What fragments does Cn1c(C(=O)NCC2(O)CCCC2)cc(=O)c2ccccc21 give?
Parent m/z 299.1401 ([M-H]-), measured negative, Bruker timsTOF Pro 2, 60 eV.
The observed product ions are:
productMz = [65.9989,77.0405,102.0355,103.0548,115.0418,128.0508,130.0659,143.0378,144.0458,157.0531,158.0610]
i = [6.8,5.3,51.0,8.4,51.4,84.2,9.9,11.5,17.0,82.8,100.0]
CCS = 174.5
